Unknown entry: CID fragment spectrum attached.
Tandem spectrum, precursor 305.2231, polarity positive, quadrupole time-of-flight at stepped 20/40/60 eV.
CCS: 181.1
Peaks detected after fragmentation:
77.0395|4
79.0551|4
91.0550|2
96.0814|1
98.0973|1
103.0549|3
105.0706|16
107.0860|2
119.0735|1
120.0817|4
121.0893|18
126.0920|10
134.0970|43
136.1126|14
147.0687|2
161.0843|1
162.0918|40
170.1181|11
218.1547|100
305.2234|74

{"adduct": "[M+H]+", "formula": "C18H28N2O2", "smiles": "Cc1cc(C)cc(N(C)C(=O)CCCCN2CCOCC2)c1", "name": "N-(3,5-dimethylphenyl)-N-methyl-5-(morpholin-4-yl)pentanamide"}
